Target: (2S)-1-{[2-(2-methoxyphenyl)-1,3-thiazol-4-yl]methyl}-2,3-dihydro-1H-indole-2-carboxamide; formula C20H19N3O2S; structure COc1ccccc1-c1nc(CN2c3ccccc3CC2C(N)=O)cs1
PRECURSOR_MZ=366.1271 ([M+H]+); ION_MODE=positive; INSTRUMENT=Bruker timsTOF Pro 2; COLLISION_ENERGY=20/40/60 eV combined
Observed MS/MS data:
70.996 / 39
107.050 / 74 (C7H7O+)
134.061 / 196
204.049 / 1000 (C11H10NOS+)
321.107 / 396 (C19H17N2OS+)
366.127 / 572 (C20H20N3O2S+)
Collision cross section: 183.8
